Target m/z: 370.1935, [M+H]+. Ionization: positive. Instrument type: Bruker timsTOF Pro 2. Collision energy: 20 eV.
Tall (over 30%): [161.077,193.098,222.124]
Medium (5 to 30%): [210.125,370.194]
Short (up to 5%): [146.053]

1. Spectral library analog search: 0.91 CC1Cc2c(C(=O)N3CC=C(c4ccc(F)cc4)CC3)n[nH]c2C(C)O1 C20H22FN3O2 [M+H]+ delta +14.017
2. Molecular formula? C21H24FN3O2
3. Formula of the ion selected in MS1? C21H25FN3O2+
4. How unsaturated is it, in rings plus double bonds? 11
5. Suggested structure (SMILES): c12c(c(C(=O)N3CC=C(c4ccccc4F)CC3)nn1C)CC(C)OC2C
